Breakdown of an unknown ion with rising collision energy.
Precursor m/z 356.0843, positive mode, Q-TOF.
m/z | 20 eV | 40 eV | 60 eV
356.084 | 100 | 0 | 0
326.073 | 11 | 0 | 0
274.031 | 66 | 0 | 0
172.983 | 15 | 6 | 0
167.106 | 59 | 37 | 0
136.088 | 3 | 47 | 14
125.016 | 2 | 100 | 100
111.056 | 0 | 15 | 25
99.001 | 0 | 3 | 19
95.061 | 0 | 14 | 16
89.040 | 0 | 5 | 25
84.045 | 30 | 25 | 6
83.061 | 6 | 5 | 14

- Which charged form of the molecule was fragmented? [M+H]+
- Candidate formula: C15H18ClN3O3S
- Proposed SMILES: Cc1c(Cl)cccc1S(=O)(=O)NC1CCOC1c1cnn(C)c1
